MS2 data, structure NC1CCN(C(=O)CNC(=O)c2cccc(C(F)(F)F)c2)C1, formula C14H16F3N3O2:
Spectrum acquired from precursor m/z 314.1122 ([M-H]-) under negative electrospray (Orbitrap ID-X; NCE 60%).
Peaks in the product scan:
[144.025,0.57], [145.026,1.00] C7H4F3-, [164.031,0.65] C9H4F2N-, [180.025,0.21], [184.037,0.87] C9H5F3N-, [228.026,0.18]
